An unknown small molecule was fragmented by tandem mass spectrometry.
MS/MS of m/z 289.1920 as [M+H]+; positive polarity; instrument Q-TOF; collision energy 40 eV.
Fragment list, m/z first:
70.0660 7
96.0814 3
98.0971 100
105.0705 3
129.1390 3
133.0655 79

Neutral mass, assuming [M+H]+: 289.1920 - 1.0073 = 288.1847 Da.
Accurate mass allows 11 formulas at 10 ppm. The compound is C17H24N2O2 (+3.3 ppm, 7 rings plus double bonds).
Breaking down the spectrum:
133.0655 C9H9O+, loss of C8H16N2O
105.0705 C8H9+, loss of C9H16N2O2
98.0971 C6H12N+, loss of C11H13NO2
70.0660 C4H8N+, loss of C13H17NO2
Q: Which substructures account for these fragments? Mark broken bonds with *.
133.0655 *Cc1ccc2c(c1)CCO2
98.0971 *C1CCN(C)CC1
Best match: 2-(2,3-dihydro-1-benzofuran-5-yl)-N-methyl-N-(1-methylpiperidin-4-yl)acetamide (C17H24N2O2), SMILES CN1CCC(N(C)C(=O)Cc2ccc3c(c2)CCO3)CC1
